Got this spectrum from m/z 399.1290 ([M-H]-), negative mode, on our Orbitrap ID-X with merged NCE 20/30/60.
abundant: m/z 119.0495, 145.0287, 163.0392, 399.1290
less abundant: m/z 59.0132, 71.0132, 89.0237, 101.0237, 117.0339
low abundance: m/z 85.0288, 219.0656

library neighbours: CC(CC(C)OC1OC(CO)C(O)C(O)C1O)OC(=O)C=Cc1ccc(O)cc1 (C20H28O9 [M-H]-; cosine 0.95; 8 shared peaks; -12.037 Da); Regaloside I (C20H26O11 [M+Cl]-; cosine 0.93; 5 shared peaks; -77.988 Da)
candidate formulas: C16H27Cl2F5O (+0.9 ppm), C17H19F3N4O4 (+1.1 ppm), C18H24O10 (-1.7 ppm), C15H24F4N4S2 (-3.9 ppm), C22H24O5S (+4.6 ppm); 77 CHNOPSFCl formulas within 5 ppm
formula: C18H24O10
diagnostic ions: 163.0392 = coumarate; 59.0132 = acetate or sugar cross-ring ion
smiles: O=C(C=Cc1ccc(O)cc1)OC(CO)COC1OC(CO)C(O)C(O)C1O
name: Regaloside H
reported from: Lilium pensylvanicum, Lilium mackliniae and 1 more
